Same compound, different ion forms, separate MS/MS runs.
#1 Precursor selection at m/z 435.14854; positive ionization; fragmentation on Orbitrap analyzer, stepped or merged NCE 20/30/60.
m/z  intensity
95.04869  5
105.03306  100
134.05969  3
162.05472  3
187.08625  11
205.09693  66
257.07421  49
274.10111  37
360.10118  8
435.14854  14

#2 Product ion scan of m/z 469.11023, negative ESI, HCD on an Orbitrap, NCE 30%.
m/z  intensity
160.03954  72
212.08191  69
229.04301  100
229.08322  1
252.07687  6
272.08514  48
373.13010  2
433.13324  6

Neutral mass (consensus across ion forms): 434.1413 from 435.14854 as [M+H]+, 434.1408 from 469.11023 as [M+Cl]-
1. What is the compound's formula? C23H22N4O3S
2. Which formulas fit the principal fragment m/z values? from the [M+Cl]- precursor, 433.13324 C23H21N4O3S-
3. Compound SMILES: O=C(CNC(=O)c1ccccc1)NCCSc1ccc(C(=O)Nc2ccccc2)cn1
4. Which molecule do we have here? N-PHENYL-6-({2-[2-(PHENYLFORMAMIDO)ACETAMIDO]ETHYL}SULFANYL)PYRIDINE-3-CARBOXAMIDE
